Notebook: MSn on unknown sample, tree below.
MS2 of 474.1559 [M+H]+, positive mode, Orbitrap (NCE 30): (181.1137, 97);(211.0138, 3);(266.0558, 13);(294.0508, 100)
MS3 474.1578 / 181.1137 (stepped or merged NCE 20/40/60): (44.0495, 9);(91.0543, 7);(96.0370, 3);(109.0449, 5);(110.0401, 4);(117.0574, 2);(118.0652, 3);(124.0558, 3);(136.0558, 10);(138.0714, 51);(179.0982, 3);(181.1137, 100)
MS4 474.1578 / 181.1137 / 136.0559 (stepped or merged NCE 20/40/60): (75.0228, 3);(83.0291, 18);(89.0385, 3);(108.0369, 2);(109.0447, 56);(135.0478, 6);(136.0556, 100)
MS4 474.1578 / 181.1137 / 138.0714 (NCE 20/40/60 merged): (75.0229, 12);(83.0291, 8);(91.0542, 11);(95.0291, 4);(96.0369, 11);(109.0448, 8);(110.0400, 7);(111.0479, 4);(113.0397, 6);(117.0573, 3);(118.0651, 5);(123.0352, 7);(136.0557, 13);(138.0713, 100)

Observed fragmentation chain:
C23H23F3N5OS+, minus C13H9F2N3OS gives C10H14FN2+, minus C2H7N gives C8H7FN+
C23H23F3N5OS+, minus C13H9F2N3OS gives C10H14FN2+, minus C2H5N gives C8H9FN+
Proposed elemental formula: C23H22F3N5OS
In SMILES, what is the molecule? CCc1nc2sc(C(c3ccc(F)c(F)c3)N3CCN(c4ccc(F)cc4)CC3)c(O)n2n1
